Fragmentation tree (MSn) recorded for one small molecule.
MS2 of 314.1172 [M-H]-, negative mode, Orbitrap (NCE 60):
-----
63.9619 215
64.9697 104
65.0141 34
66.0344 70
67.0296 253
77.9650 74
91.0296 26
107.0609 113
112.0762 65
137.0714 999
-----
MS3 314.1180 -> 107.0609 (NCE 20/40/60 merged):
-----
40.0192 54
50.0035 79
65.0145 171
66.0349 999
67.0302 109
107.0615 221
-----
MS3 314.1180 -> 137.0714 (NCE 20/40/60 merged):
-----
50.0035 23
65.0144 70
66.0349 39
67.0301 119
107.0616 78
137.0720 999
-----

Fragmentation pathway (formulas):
C13H20N3O4S- -(C7H13NO4S)-> C6H7N2-
C13H20N3O4S- -(C6H11NO3S)-> C7H9N2O-
Formula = C13H21N3O4S
Smiles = O=S(=O)(NC1CCC(O)CC1)c1cnn(C2CCOC2)c1
